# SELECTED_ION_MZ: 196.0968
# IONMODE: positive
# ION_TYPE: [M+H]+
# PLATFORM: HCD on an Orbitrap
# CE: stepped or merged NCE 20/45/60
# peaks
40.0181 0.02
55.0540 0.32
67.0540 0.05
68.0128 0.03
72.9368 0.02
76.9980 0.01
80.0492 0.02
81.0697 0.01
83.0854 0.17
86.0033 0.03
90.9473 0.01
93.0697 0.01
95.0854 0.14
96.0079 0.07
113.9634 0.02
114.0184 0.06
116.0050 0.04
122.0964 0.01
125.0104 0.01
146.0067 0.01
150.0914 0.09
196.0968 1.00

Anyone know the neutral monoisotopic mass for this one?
195.0895
Which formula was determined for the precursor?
C10H14NO3+
Peak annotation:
150.0914 C9H12NO+, 114.0184 C4H4NO3+, 96.0079 C4H2NO2+, 83.0854 C6H11+, 67.0540 C5H7+, 55.0540 C4H7+
m/z 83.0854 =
C6H11+
Neutral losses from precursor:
CH2O2 (formic acid (or H2O + CO)) to 150.0914
Composition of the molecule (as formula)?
C10H13NO3
What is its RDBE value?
5
Annotated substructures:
carboxylic acid
Q: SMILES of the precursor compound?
O=C(O)c1coc(C2CCCCC2)n1
